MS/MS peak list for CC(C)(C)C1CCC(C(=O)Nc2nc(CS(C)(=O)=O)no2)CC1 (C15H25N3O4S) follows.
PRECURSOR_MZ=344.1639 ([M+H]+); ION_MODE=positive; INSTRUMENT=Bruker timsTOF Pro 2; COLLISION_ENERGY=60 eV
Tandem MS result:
Strong (30-100%): [83.0859 [C6H11+]	99.0430]
Medium (5-30%): [79.0542 [C6H7+]	81.0008 [CH5O2S+]	81.0695 [C6H9+]	98.0345 [C3H4N3O+]]
Weak (0-5%): [69.0697 [C5H9+]	77.0408	97.1020 [C7H13+]	98.0372	178.0248]
